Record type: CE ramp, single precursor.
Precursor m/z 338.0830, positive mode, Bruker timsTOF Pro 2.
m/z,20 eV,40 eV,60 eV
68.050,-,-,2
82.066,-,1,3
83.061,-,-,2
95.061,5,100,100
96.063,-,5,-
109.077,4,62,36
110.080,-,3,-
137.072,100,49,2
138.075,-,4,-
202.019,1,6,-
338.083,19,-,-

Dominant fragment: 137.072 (C7H9N2O+) at low energy, 95.061 (C5H7N2+) at high energy.
Question: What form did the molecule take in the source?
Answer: [M+H]+
Question: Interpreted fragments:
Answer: 137.072 C7H9N2O+; 109.077 C6H9N2+; 95.061 C5H7N2+
Question: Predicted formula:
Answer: C16H17Cl2N3O
Question: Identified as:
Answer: 1-(5,7-dichloro-1,2,3,4-tetrahydroisoquinolin-2-yl)-3-(1-methyl-1H-pyrazol-3-yl)propan-1-one
Question: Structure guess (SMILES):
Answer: Cn1ccc(CCC(=O)N2CCc3c(Cl)cc(Cl)cc3C2)n1
